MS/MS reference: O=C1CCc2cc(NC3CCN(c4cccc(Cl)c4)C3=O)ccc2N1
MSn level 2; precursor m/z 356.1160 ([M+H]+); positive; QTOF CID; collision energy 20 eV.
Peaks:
<peaks>
'356.116','36'
'338.106','7'
'229.098','24'
'189.103','48'
'162.079','100'
'140.027','10'
</peaks>
Ion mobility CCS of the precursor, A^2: 194.3
